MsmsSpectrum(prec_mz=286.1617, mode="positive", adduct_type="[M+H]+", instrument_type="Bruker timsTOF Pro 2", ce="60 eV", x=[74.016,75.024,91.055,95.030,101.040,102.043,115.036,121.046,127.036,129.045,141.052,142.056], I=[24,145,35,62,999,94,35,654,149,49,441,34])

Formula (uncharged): C15H21F2NO2
Give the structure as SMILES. CC(CC(=O)NC(CO)C(C)C)c1ccc(F)cc1F
